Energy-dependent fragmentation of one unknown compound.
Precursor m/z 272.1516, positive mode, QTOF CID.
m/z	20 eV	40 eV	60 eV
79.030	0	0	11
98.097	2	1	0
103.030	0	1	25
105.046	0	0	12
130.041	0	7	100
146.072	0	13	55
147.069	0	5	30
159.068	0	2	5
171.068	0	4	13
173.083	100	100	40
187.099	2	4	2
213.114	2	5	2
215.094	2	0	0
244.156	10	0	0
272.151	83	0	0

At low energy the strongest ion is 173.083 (C9H9N4+), but at high energy 130.041 (C7H4N3+) outgrows it.
Give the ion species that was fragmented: [M+H]+. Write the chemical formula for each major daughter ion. 244.156 C13H18N5+; 173.083 C9H9N4+; 171.068 C9H7N4+; 147.069 C7H7N4+; 130.041 C7H4N3+; 105.046 C6H5N2+; 79.030 C4H3N2+. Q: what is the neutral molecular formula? C14H17N5O. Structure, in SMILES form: CCC1C(=O)N(C)CCN1c1ccc2nccnc2n1.
